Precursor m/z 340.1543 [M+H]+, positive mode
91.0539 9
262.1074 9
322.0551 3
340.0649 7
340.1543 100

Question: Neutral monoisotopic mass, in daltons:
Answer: 339.1471
Question: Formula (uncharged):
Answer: C20H21NO4
Question: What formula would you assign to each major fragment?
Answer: 262.1074 C14H16NO4+; 91.0539 C7H7+
Question: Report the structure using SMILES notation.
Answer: CCOC(=O)COc1cccc2c1CCN(Cc1ccccc1)C2=O
Question: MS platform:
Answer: Orbitrap ID-X
Question: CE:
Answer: NCE 20
